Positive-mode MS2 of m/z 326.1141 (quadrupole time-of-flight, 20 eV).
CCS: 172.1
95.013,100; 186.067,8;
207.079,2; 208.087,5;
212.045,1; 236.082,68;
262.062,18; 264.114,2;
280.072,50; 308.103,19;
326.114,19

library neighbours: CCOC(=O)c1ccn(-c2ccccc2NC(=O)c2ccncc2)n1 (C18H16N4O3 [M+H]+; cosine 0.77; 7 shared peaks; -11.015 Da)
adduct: [M+H]+
formula: C17H15N3O4
fragments: 280.072 C15H10N3O3+; 236.082 C14H10N3O+; 95.013 C5H3O2+
smiles: CCOC(=O)c1ccn(-c2ccccc2NC(=O)c2ccoc2)n1
